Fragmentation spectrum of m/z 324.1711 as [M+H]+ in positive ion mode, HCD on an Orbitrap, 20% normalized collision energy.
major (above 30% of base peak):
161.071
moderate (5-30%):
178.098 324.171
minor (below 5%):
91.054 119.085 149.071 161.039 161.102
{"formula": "C19H21N3O2", "fragments": "178.098 C9H12N3O+; 161.071 C9H9N2O+; 119.085 C9H11+", "smiles": "CCC(C(=O)NCc1cc(-c2ccco2)n(C)n1)c1ccccc1"}
